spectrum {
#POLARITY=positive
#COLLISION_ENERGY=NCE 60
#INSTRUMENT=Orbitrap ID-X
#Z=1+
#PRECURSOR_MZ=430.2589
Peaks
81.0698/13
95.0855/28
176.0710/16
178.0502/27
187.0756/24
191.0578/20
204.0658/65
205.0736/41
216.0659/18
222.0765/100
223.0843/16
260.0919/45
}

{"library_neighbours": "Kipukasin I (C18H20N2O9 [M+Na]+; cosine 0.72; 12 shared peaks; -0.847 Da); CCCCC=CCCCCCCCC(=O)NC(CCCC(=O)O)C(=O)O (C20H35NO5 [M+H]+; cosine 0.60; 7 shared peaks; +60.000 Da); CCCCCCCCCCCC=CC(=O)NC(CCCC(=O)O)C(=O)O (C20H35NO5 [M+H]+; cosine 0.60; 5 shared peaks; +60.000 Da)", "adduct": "[M+H]+", "neutral_mass": "429.2515", "candidate_formulas": "C25H35NO5 (+0.2 ppm), C16H37F2N7S2 (-0.9 ppm), C20H35F4NO4 (+3.3 ppm); 30 CHNOPSFCl formulas within 5 ppm", "formula": "C25H35NO5", "fragments": "260.0919 C14H14NO4+; 222.0765 C11H12NO4+; 205.0736 C11H11NO3+; 204.0658 C11H10NO3+; 95.0855 C7H11+", "class": "Isoindoles and derivatives / Isoindolines", "name": "Stachybotramide", "smiles": "CC1CCC2C(C)(C)C(O)CCC2(C)C12Cc1c(O)cc3c(c1O2)CN(CCO)C3=O", "main_genus": "Stachybotrys"}
